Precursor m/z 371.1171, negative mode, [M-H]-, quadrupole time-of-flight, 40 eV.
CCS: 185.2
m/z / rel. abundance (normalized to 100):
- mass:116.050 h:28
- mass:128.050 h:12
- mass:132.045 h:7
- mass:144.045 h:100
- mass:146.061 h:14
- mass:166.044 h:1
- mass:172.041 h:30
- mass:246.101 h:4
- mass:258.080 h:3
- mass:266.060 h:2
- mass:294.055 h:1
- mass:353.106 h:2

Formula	C20H21ClN2O3
Smiles	O=C1Nc2ccccc2C1CC(=O)N(CCCO)Cc1cccc(Cl)c1
